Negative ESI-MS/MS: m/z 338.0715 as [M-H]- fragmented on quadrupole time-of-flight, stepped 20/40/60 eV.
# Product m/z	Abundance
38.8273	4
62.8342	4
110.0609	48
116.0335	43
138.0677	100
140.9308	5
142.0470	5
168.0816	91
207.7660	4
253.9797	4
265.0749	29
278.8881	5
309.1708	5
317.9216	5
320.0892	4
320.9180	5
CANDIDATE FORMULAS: C15H15ClFN3O3 (+0.5 ppm), C14H15FN3O4P (+1.0 ppm), C10H18ClF4N3OS (-2.2 ppm), C15H17NO6S (+3.3 ppm); 88 CHNOPSFCl formulas within 10 ppm
FORMULA: C15H15ClFN3O3
FRAGMENTS: 138.0677 C6H8N3O-; 110.0609 C6H8NO-
RDBE: 9
GROUPS: amide; benzene ring; pyrazole; aryl fluoride; aryl chloride
SMILES: O=C(Cc1ccc(F)cc1Cl)NC1COCC1Oc1cn[nH]c1
